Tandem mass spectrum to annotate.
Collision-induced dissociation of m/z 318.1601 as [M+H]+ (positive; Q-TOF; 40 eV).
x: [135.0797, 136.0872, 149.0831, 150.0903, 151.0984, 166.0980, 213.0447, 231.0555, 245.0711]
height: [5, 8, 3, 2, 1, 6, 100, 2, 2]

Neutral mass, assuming [M+H]+: 318.1601 - 1.0073 = 317.1528 Da.
30 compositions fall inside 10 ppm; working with C12H23N5O3S (+2.1 ppm; RDBE 4).
Formulas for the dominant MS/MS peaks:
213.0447 C7H9N4O2S+, loss of C5H15NO
166.0980 C8H12N3O+, loss of C4H12N2O2S
149.0831 C7H9N4+, loss of C5H15NO3S
136.0872 C7H10N3+, loss of C5H14N2O3S
Assigned: {[2-(methoxymethyl)-5H,6H,7H,8H-[1,2,4]triazolo[1,5-a]pyridin-8-yl]sulfamoyl}(methyl)(propan-2-yl)amine / C12H23N5O3S / COCc1nc2n(n1)CCCC2NS(=O)(=O)N(C)C(C)C
